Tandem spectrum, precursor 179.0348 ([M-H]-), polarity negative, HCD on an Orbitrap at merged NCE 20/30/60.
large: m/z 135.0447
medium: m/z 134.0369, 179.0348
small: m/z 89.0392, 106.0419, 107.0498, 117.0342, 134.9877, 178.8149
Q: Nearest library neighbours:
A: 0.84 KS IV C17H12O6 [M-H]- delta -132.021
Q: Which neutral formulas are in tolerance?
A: C7H10F2OS (+0.2 ppm), C9H8O4 (-1.0 ppm), C4H9ClN4O2 (+3.7 ppm)
Q: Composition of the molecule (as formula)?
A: C9H8O4
Q: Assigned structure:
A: O=C(O)C=Cc1ccc(O)c(O)c1
Q: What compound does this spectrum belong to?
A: caffeic acid
Q: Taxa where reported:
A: Vitis vinifera, Olea europaea and others
